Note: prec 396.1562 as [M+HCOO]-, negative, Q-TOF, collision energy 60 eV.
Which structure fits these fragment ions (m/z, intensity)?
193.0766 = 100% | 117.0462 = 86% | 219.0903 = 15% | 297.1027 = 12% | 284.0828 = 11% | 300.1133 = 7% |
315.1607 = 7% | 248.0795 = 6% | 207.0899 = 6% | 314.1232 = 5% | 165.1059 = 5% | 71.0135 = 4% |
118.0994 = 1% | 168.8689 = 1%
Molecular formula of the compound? C20H21N3O3. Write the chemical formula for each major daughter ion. 300.1133 C19H14N3O-; 297.1027 C20H13N2O-; 284.0828 C18H10N3O-; 193.0766 C13H9N2-; 117.0462 C7H5N2-. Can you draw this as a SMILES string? O=C(c1ccc(-n2cnc3ccccc32)cc1)N1CCCC(O)(CO)C1.
